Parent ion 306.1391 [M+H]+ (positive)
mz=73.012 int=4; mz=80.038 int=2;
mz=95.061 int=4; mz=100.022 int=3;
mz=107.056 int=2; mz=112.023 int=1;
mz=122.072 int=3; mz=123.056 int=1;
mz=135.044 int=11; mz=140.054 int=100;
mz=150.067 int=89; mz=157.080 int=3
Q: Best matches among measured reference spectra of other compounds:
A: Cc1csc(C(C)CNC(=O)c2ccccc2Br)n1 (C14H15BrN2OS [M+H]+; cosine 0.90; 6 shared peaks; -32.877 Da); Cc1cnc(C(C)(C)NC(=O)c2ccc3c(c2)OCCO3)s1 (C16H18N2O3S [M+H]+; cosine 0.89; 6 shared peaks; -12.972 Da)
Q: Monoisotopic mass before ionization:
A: 305.1310
Q: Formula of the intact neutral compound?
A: C14H19N5OS
Q: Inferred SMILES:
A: CCc1ncc(NC(=O)NC(C)(C)c2ncc(C)s2)cn1
Q: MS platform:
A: Bruker timsTOF Pro 2
Q: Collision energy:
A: stepped 20/40/60 eV
Q: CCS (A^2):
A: 174.8
